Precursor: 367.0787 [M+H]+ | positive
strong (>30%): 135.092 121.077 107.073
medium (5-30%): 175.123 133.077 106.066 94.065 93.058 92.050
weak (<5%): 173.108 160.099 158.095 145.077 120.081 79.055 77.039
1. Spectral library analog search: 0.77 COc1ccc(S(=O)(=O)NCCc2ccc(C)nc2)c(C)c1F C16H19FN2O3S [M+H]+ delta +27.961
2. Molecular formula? C16H18N2O4S2
3. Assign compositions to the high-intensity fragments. 135.092 C8H11N2+; 121.077 C7H9N2+; 107.073 C7H9N+
4. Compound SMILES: Cc1ccc(CN(CC2CC2)S(=O)(=O)c2csc(C(=O)O)c2)cn1
5. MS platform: Bruker timsTOF Pro 2
6. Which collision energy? 60 eV
7. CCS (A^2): 185.5
